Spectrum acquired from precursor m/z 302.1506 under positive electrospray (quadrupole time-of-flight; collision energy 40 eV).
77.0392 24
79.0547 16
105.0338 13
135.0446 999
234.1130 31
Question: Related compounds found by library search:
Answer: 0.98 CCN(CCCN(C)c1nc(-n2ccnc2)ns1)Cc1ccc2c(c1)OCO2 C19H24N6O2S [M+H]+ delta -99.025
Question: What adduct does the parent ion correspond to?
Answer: [M+H]+
Question: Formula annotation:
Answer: C16H19N3O3
Question: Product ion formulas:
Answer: 234.1130 C13H16NO3+, 135.0446 C8H7O2+
Question: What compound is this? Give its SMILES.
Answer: COC1CC(c2ncc[nH]2)N(Cc2cccc3c2OCO3)C1
